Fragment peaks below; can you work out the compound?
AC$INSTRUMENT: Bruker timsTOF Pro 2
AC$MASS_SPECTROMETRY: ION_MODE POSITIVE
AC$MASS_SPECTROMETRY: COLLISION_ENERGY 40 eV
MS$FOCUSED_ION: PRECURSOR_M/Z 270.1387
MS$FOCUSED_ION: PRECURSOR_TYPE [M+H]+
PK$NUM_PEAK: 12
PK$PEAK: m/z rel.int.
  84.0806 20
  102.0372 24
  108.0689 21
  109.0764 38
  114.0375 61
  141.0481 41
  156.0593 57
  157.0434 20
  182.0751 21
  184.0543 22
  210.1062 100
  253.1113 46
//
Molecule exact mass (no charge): 269.1310. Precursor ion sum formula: C11H20N5OS+. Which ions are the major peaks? 253.1113 C11H17N4OS+, 210.1062 C10H16N3S+, 156.0593 C6H10N3S+. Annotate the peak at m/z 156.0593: C6H10N3S+. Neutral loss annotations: H3N (ammonia) to 253.1113. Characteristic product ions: 84.0806 = tetrahydropyridinium (piperidine type). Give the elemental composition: C11H19N5OS. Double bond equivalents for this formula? 5. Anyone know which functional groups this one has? urea, piperidine. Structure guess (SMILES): CC(C)c1nsc(NC2CCCN(C(N)=O)C2)n1. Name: 3-{[3-(propan-2-yl)-1,2,4-thiadiazol-5-yl]amino}piperidine-1-carboxamide.
